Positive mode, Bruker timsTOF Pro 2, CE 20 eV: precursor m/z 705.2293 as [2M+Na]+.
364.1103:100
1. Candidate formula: C18H19N3O2S
